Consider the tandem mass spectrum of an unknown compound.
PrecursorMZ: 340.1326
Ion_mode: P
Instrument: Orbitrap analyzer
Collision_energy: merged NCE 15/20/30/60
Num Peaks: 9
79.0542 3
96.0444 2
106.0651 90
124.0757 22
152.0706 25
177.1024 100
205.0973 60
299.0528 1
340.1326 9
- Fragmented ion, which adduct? [M+H]+
- From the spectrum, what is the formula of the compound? C15H21N3O4S
- Which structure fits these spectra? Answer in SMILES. CCc1cccnc1C(=O)NC(C)C(=O)N1CCS(=O)(=O)CC1
